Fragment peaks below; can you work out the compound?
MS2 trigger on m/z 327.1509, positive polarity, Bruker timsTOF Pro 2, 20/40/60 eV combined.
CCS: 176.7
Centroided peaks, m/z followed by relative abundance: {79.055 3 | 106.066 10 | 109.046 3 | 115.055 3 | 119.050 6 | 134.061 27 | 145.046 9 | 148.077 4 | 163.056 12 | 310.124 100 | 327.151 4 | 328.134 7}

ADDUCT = [M+H]+
FORMULA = C19H19FN2O2
SMILES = CN(Cc1cccc(C(N)=O)c1)C(=O)C1CC1c1ccccc1F
NAME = 3-({1-[2-(2-fluorophenyl)cyclopropyl]-N-methylformamido}methyl)benzamide
